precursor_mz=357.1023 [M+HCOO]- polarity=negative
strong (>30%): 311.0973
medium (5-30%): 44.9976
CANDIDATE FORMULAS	C16H16N4OS (-1.2 ppm), C13H14F2N4O3 (+2.2 ppm), C9H13FN10S (+3.7 ppm); 25 CHNOPSFCl formulas within 5 ppm
FORMULA	C16H16N4OS
FRAGMENTS	311.0973 C16H15N4OS-
NEUTRAL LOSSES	CH2O2 (formic acid from the adduct) to 311.0973
SMILES	Cn1nc(-c2ccncc2)cc1CNC(=O)Cc1cccs1
INSTRUMENT	Orbitrap ID-X
COLLISION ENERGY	NCE 15%
